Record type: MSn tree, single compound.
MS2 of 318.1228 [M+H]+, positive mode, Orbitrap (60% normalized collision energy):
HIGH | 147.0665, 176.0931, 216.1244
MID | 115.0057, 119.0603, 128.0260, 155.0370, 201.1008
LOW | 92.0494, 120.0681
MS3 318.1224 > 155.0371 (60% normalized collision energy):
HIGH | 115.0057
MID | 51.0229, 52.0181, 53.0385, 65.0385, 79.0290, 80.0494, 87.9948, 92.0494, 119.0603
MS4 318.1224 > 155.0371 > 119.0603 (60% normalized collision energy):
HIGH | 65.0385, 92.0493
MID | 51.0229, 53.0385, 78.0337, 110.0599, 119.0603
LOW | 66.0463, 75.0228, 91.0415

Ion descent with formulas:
C14H17ClN7+ -(C7H9N5)-> C7H8ClN2+ -(ClH)-> C7H7N2+
Which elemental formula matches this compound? C14H16ClN7
Candidate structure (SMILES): Cc1nc(N2CC(Cn3cc(Cl)cn3)C2)c2cnn(C)c2n1
